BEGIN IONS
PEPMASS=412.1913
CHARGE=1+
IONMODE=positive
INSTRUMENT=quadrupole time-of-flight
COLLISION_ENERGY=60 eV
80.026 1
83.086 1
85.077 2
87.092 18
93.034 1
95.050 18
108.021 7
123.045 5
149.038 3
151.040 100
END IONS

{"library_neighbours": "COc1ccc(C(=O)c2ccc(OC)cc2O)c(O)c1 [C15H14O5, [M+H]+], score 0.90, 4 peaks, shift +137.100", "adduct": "[M+H]+", "candidate_formulas": "C11H29Cl2F2N9O (0.0 ppm), C19H29N3O5S (+3.0 ppm), C21H27F2NO5 (-4.1 ppm), C19H30ClN5OS (-4.7 ppm), C16H25N7O6 (-6.3 ppm); 102 CHNOPSFCl formulas within 10 ppm", "formula": "C19H29N3O5S", "smiles": "COc1ccc(C(=O)N2CCN(S(=O)(=O)N(C)C3CCCCC3)CC2)c(O)c1"}
